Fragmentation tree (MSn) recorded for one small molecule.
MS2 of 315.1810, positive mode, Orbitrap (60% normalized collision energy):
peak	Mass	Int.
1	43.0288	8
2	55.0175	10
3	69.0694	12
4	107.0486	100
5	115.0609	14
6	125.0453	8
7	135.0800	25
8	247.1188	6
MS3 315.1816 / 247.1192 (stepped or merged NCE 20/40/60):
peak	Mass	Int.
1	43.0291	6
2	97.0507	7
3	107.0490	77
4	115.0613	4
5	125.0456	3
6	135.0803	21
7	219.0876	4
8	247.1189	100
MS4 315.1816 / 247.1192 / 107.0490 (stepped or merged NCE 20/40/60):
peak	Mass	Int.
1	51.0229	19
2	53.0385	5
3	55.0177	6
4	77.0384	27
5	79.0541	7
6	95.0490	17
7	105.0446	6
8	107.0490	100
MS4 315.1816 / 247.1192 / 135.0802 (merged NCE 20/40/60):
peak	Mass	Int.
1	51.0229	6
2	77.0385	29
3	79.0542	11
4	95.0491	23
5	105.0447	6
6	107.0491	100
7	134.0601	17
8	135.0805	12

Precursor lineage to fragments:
C17H23N4O2+, minus C5H8 gives C12H15N4O2+, minus C5H8N4O gives C7H7O+
C17H23N4O2+, minus C5H8 gives C12H15N4O2+, minus C3H4N4O gives C9H11O+
Which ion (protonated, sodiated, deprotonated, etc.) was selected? [M+H]+
What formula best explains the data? C17H22N4O2
Report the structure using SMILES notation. c1cc(Cc2n[nH]c(NC3CCCC3)nc2=O)ccc1OCC
Best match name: 3-(cyclopentylamino)-6-(4-ethoxybenzyl)-1,2,4-triazin-5(4H)-one
